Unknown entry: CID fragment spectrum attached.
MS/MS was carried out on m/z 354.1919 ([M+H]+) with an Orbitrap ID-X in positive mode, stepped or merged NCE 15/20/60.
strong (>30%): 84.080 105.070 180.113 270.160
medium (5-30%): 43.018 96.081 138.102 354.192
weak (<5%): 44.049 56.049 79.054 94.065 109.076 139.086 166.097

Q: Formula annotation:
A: C19H23N5O2
Q: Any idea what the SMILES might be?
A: Cc1ccc(Cc2noc(CN3CCCCC3c3nc(C)no3)n2)cc1
